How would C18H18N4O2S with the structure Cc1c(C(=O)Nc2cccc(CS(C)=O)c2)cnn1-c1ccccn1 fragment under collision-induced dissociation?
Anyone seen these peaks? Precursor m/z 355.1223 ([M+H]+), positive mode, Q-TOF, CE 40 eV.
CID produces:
mz,intensity,formula
132.045,56,C8H6NO+
132.068,9,
172.088,9,C10H10N3+
184.053,5,
186.069,100,
263.131,11,
291.125,19,C17H15N4O+
